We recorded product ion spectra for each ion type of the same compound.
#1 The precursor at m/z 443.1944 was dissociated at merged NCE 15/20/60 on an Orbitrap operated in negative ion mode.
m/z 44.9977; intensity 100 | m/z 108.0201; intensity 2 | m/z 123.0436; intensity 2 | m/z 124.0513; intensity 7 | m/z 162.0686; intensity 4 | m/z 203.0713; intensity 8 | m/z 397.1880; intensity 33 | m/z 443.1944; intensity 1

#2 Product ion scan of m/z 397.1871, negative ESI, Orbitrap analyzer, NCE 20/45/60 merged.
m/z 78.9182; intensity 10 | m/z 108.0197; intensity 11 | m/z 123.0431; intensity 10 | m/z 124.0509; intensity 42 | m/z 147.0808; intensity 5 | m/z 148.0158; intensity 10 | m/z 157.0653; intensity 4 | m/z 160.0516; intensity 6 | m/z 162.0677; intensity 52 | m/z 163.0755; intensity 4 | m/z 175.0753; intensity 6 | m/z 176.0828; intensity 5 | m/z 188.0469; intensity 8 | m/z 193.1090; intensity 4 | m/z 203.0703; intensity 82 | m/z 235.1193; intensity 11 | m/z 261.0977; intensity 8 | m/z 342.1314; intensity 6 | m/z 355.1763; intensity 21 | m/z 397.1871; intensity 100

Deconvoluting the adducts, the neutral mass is 398.1962 from 443.1944 as [M+HCOO]-; 398.1944 from 397.1871 as [M-H]-.
FORMULA	C21H26N4O4
FRAGMENTS	from the [M-H]- precursor, 355.1763 C19H23N4O3-, 235.1193 C11H15N4O2-, 203.0703 C12H11O3-, 124.0509 C5H6N3O-, 108.0197 C4H2N3O-
SMILES	c1cc2c(c(OCC(=O)N3CCC(n4cc(NC(C)=O)cn4)C3)c1)OC(C)(C)C2
